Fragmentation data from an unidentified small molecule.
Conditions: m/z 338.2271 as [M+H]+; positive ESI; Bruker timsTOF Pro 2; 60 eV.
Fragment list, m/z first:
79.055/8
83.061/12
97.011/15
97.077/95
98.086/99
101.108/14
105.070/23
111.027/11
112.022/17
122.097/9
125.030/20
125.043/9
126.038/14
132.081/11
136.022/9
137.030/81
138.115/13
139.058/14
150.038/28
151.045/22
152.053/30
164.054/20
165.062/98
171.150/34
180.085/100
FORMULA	C18H31N3OS
GROUPS	alcohol, tertiary amine, piperazine, thiazole
SMILES	CC(C)(O)CN1CCN(Cc2nc3c(s2)CC(C)(C)CC3)CC1
